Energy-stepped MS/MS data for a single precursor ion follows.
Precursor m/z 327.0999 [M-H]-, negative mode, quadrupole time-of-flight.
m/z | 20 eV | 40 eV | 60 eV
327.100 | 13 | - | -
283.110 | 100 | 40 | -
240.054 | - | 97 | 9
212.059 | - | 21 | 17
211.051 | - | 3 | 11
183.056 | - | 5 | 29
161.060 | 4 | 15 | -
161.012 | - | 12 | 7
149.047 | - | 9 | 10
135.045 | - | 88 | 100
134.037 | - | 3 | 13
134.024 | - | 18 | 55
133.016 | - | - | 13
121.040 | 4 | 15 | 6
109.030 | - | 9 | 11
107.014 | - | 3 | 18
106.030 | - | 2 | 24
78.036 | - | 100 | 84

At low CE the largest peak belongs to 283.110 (C16H15N2O3-); by high CE, 135.045 (C8H7O2-) is largest.
1. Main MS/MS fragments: 283.110 C16H15N2O3-, 240.054 C13H8N2O3-, 161.060 C10H9O2-, 161.012 C8H3NO3-, 135.045 C8H7O2-, 134.037 C8H6O2-, 134.024 C7H4NO2-, 121.040 C6H5N2O-
2. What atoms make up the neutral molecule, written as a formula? C17H16N2O5
3. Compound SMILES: CC(NC(=O)c1ccc(C(=O)O)nc1)c1ccc2c(c1)OCCO2
